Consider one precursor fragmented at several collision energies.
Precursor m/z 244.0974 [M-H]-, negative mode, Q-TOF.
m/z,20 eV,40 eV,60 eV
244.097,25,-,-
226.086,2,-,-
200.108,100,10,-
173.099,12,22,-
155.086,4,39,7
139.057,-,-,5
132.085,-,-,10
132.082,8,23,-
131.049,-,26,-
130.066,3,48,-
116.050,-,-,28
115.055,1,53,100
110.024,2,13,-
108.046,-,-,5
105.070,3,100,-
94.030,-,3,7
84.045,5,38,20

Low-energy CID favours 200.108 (C13H14NO-), whereas high-energy CID favours 115.055 (C9H7-).
Annotate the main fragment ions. 200.108 C13H14NO-, 173.099 C12H13O-, 132.082 C9H10N-, 131.049 C9H7O-, 130.066 C9H8N-, 116.050 C8H6N-, 115.055 C9H7-, 110.024 C5H4NO2-
Composition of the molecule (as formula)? C14H15NO3
Tentative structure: O=C(O)C1CC1C(=O)NCC1Cc2ccccc21
